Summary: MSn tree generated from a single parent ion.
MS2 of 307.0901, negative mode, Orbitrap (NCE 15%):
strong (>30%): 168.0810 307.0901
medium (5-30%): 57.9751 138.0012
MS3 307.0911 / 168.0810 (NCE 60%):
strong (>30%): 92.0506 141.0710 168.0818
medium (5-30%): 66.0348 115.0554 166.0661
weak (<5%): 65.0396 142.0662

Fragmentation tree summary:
C18H15N2OS-, minus C6H5NOS gives C12H10N-
adduct: [M-H]-
formula: C18H16N2OS
smiles: S=C(NCc1ccco1)Nc1ccc(-c2ccccc2)cc1
